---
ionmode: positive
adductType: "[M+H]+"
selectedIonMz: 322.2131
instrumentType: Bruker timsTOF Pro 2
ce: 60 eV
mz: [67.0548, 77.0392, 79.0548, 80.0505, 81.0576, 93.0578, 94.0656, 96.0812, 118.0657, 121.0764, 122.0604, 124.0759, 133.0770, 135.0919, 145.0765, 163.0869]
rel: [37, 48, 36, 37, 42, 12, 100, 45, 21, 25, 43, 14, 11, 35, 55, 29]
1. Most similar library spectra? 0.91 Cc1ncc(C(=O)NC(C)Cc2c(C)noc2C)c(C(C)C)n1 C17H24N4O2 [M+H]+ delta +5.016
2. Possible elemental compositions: C10H27N9OS (-0.3 ppm), C17H27N3O3 (+1.8 ppm), C15H24FN7 (-5.9 ppm), C12H25F2N7O (-9.5 ppm); 15 CHNOPSFCl formulas within 10 ppm
3. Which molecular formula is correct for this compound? C17H27N3O3
4. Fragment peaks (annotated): 145.0765 C9H9N2+, 122.0604 C7H8NO+, 96.0812 C6H10N+, 94.0656 C6H8N+, 81.0576 C5H7N+
5. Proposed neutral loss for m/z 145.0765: C8H19NO3
6. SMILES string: C(=O)(c1cnc(C)nc1C(C)C)N1CC(COC)OC(C)(C)C1
